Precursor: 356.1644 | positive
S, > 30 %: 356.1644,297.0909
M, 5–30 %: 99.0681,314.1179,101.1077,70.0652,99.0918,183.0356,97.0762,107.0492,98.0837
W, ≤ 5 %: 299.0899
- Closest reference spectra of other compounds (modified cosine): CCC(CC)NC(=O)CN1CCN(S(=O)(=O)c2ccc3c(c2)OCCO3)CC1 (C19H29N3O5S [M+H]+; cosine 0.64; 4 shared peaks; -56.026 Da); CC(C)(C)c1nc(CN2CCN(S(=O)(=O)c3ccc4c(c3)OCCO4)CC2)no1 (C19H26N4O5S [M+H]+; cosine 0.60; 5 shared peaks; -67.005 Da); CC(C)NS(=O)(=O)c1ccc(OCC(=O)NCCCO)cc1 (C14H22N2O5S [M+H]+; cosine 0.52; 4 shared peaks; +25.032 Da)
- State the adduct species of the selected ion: [M+H]+
- Determine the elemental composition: C16H25N3O4S
- Losses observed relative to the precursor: C3H6 (propene) to 314.1179
- Structure, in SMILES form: CC(C)NS(=O)(=O)c1ccc(OCC(=O)N2CCN(C)CC2)cc1
- MS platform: Bruker timsTOF Pro 2
- Which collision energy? stepped 20/40/60 eV
- Collision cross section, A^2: 179.1
